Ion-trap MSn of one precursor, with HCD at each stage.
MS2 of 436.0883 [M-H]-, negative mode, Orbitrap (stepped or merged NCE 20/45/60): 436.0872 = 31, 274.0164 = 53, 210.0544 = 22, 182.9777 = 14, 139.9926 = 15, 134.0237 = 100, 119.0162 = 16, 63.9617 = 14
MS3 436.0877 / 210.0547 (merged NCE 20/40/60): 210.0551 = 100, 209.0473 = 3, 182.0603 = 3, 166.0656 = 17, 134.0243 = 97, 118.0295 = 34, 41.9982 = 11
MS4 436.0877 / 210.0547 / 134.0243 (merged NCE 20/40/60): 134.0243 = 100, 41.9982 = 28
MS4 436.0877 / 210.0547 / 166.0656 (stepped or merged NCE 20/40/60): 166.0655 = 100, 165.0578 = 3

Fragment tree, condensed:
C20H22NO6S2-, minus C7H14O4S2 gives C13H8NO2-, minus C6H4 gives C7H4NO2-
C20H22NO6S2-, minus C7H14O4S2 gives C13H8NO2-, minus CO2 gives C12H8N-
Question: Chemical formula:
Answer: C20H23NO6S2
Question: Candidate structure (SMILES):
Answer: CC(C)Oc1ccccc1NC(=O)c1ccc(S(=O)(=O)C2CCS(=O)(=O)C2)cc1
